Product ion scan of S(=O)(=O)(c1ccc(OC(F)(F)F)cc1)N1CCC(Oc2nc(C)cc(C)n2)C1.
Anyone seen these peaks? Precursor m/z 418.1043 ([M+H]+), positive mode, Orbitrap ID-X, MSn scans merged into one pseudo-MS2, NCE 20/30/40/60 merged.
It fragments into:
   Product m/z      Abundance          label
============================================
       42.0338           18.9         C2H4N+
       75.0228           23.4          C6H3+
       82.0650           35.6
      123.0351           19.2
      125.0707          100.0       C6H9N2O+
      189.0270           25.1
      224.9827           17.7     C7H4F3O3S+
      294.0407           27.8  C11H11F3NO3S+
